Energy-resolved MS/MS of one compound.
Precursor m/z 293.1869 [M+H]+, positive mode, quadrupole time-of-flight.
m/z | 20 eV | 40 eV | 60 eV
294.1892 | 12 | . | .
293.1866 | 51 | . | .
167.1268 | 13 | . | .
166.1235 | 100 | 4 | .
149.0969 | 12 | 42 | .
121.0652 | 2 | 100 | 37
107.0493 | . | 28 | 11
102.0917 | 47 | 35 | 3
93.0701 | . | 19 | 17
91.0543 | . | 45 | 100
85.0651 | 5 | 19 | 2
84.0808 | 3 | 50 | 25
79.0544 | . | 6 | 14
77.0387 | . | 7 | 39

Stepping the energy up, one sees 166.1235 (C10H16NO+) lose its lead to 91.0543 (C7H7+).
Which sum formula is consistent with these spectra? C16H24N2O3
Known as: 3-(2-methyloxolan-3-yl)-1-[1-(4-methylphenoxy)propan-2-yl]urea
What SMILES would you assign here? Cc1ccc(OCC(C)NC(=O)NC2CCOC2C)cc1
